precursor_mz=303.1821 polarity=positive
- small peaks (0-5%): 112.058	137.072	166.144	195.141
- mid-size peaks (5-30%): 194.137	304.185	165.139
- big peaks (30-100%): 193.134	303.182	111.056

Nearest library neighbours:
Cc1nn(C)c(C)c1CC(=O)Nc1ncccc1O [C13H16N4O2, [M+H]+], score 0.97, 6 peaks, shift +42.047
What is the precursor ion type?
[M+H]+
Mass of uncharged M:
302.1743
Elemental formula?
C16H22N4O2
Proposed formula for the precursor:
C16H23N4O2+
Formula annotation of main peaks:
193.134 C11H17N2O+, 165.139 C10H17N2+, 111.056 C5H7N2O+
IHD?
8
2D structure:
CC(C)Cn1nc(C)c(CC(=O)Nc2ncccc2O)c1C
Instrument:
Bruker timsTOF Pro 2
Energy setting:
20 eV
Collision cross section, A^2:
177.0
